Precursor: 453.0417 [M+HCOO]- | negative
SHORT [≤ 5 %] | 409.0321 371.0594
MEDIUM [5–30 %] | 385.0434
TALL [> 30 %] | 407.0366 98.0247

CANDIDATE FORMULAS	C15H13ClF4N4OS (+0.1 ppm), C19H15Cl2FN2O3 (-2.2 ppm), C13H17Cl2F3N2O5 (-7.8 ppm); 274 CHNOPSFCl formulas within 10 ppm
FORMULA	C19H15Cl2FN2O3
PRECURSOR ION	C20H16Cl2FN2O5-
FRAGMENTS	407.0366 C19H14Cl2FN2O3-, 98.0247 C4H4NO2-
NEUTRAL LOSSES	CH2O2 (formic acid from the adduct) to 407.0366
GROUPS	amide; imide; benzene ring; aryl fluoride; aryl chloride
SMILES	O=C(NCCN1C(=O)CCC1=O)c1ccc(F)cc1-c1ccc(Cl)c(Cl)c1
INSTRUMENT	Bruker timsTOF Pro 2
COLLISION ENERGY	stepped 20/40/60 eV
CCS	198.0
